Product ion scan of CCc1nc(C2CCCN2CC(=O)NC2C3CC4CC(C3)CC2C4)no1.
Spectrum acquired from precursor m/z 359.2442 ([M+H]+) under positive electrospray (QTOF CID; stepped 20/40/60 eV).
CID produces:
70.065, 3 | 77.039, 3 | 79.054, 7 | 81.070, 2 | 82.065, 10 | 91.055, 2 | 93.070, 10 | 107.086, 8 | 135.117, 72 | 180.114, 11 | 261.197, 100 | 359.245, 36
